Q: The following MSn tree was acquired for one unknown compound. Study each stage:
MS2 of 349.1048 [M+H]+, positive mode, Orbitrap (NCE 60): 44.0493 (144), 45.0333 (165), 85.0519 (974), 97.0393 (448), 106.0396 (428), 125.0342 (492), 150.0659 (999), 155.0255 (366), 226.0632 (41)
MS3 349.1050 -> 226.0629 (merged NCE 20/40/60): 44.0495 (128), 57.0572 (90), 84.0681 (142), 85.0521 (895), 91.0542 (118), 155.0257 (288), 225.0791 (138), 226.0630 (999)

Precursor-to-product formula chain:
C16H18ClN4O3+ -(C5H5N3O)-> C11H13ClNO2+
{"formula": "C16H17ClN4O3", "smiles": "c1cc(Cl)c(C)cc1OCC(=O)NCCNC(=O)c1cnccn1"}
